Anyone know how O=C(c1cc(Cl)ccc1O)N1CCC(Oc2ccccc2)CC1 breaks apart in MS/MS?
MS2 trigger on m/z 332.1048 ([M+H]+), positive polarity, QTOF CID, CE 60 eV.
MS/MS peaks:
(72.985,204)|(84.082,225) C5H10N+|(99.000,907) C5H4Cl+|(125.987,34) C6H3ClO+|(126.995,589) C6H4ClO+|(154.990,999) C7H4ClO2+|(196.017,71) C9H7ClNO2+
Collision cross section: 180.9
